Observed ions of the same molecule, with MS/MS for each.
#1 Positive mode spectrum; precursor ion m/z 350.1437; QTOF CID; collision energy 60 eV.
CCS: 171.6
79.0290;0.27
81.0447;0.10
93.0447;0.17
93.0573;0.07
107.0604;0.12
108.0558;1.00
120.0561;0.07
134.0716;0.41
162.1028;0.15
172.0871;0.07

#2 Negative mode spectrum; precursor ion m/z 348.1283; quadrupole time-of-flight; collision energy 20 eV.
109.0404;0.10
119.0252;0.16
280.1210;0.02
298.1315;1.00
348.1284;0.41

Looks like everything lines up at 349.1364 from 350.1437 as [M+H]+; 349.1356 from 348.1283 as [M-H]- neutral.
Formula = C16H17F2N5O2
Fragments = from the [M-H]- precursor, 298.1315 C15H16N5O2-; 119.0252 C6H3N2O-; 109.0404 C5H5N2O-
Smiles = C1CN(c2cnccn2)CCC1C(=O)Nc1ncccc1OC(F)F
